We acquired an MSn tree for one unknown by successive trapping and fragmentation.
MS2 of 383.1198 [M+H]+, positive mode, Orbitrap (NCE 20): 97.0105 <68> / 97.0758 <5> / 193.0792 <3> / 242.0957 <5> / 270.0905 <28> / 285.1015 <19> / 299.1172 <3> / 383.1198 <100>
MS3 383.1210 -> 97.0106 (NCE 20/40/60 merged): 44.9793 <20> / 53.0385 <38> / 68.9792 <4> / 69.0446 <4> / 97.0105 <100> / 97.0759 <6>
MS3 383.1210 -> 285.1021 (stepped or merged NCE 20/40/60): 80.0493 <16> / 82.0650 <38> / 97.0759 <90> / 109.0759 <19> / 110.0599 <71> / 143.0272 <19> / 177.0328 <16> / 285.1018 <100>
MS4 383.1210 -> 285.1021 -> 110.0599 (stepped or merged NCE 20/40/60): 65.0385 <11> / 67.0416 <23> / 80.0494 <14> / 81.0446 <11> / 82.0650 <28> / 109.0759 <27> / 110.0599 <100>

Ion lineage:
C16H23N4O3S2+ -(C11H18N4O3S)-> C5H5S+
C16H23N4O3S2+ -(C5H6S)-> C11H17N4O3S+ -(C5H9N3O2S)-> C6H8NO+
Formula: C16H22N4O3S2
Smiles: CCn1cnc(S(=O)(=O)N2CCC(C(=O)NCc3cccs3)CC2)c1
Name: 1-[(1-ETHYL-1H-IMIDAZOL-4-YL)SULFONYL]-N-[(THIOPHEN-2-YL)METHYL]PIPERIDINE-4-CARBOXAMIDE
